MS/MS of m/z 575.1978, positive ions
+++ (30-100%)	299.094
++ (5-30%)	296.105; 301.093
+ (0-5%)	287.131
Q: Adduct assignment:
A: [2M+Na]+
Q: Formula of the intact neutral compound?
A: C13H16N4OS
Q: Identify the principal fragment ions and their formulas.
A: 299.094 C13H16N4NaOS+
Q: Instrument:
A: Bruker timsTOF Pro 2
Q: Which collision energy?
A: 40 eV
Q: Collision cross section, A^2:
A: 225.7
